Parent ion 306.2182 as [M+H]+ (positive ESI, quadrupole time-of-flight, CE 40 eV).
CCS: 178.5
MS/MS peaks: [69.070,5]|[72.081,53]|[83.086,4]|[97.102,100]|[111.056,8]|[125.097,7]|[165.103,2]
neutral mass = 305.2103
precursor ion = C17H28N3O2+
fragments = 125.097 C8H13O+, 111.056 C5H7N2O+, 97.102 C7H13+, 72.081 C4H10N+, 69.070 C5H9+
formula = C17H27N3O2
rdbe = 6
groups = amide
smiles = CC(C)C(NC(=O)CC1CCCCC1)c1nc(C2CC2)no1
